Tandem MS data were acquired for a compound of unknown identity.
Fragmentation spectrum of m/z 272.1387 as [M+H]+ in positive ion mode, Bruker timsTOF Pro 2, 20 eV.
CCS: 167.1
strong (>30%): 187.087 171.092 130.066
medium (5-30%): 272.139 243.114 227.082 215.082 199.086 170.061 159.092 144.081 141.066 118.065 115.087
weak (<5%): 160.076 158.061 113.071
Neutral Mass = 271.1321
Precursor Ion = C15H18N3O2+
Fragments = 215.082 C12H11N2O2+; 187.087 C11H11N2O+; 171.092 C11H11N2+; 130.066 C9H8N+; 115.087 C5H11N2O+
Diagnostic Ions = 130.066 = indolylmethyl (quinolinium)
Formula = C15H17N3O2
Rdbe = 9
Groups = amide; lactam; benzene ring; indole
Smiles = CCN1CN(C(=O)Cc2c[nH]c3ccccc23)CC1=O
